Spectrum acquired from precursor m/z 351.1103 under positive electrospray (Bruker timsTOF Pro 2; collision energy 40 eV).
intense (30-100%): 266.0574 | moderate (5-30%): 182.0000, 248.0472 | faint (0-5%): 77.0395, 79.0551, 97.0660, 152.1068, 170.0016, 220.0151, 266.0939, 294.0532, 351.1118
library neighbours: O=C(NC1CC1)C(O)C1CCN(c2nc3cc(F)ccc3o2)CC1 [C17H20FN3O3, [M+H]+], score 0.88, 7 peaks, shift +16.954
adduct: [M+H]+
candidate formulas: C13H17F3N4O2S (+1.7 ppm), C10H25Cl2N4O3P (-3.2 ppm), C16H16F2N4OS (+5.0 ppm), C8H15F5N8S (-8.7 ppm), C13H22F4O2S2 (+9.4 ppm); 110 CHNOPSFCl formulas within 10 ppm
formula: C13H17F3N4O2S
fragments: 266.0574 C9H11F3N3OS+; 248.0472 C9H9F3N3S+; 182.0000 C4H3F3N3S+
name: N-cyclopropyl-2-hydroxy-2-{1-[5-(trifluoromethyl)-1,3,4-thiadiazol-2-yl]piperidin-4-yl}acetamide
smiles: O=C(NC1CC1)C(O)C1CCN(c2nnc(C(F)(F)F)s2)CC1
